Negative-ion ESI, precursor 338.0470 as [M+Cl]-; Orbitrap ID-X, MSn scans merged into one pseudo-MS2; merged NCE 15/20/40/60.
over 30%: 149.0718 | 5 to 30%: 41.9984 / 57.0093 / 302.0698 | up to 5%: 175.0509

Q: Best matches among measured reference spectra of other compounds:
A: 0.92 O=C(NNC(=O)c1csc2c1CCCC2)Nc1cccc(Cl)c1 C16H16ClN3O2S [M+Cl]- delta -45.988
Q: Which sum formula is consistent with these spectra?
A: C15H14ClN3O2
Q: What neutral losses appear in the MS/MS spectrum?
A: ClH (hydrogen chloride) to 302.0698
Q: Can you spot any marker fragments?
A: 41.9984 = cyanate
Q: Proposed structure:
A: Cc1ccccc1C(=O)NNC(=O)Nc1ccc(Cl)cc1
